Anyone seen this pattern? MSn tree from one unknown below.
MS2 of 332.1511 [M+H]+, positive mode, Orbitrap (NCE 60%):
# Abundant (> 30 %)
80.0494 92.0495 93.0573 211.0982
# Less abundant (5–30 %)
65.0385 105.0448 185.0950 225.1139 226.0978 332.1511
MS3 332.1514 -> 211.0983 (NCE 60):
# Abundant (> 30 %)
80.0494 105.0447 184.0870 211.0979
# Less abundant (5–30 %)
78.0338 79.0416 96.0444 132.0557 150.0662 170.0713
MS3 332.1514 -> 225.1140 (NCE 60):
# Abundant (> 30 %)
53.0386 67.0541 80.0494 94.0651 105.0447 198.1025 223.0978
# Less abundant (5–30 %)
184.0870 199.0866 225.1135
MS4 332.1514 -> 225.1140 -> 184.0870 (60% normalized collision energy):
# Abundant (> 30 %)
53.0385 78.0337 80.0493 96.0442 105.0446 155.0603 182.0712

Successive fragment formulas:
C19H18N5O+ -(C7H7NO)-> C12H11N4+
C19H18N5O+ -(C6H5NO)-> C13H13N4+ -(C2H3N)-> C11H10N3+
formula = C19H17N5O
name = 4-METHYL-2-(PYRIDIN-3-YL)-8-[(PYRIDIN-4-YL)METHYL]-5H,6H,7H,8H-PYRIDO[2,3-D]PYRIMIDIN-7-ONE
smiles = Cc1nc(-c2cccnc2)nc2c1CCC(=O)N2Cc1ccncc1
